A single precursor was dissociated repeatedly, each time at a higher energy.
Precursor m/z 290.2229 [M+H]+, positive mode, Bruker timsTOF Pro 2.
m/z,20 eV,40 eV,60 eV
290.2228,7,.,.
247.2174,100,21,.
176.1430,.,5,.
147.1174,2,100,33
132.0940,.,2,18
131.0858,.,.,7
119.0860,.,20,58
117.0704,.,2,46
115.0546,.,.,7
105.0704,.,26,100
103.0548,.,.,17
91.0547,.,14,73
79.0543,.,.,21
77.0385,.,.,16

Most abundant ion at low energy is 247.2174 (C16H27N2+); at high energy it is 105.0704 (C8H9+).
1. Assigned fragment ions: 247.2174 C16H27N2+; 147.1174 C11H15+; 132.0940 C10H12+; 119.0860 C9H11+; 117.0704 C9H9+; 105.0704 C8H9+; 103.0548 C8H7+; 91.0547 C7H7+
2. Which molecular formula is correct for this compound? C17H27N3O
3. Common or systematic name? 4-{2-[4-(propan-2-yl)phenyl]ethyl}-1,4-diazepane-1-carboxamide
4. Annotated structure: CC(C)c1ccc(CCN2CCCN(C(N)=O)CC2)cc1
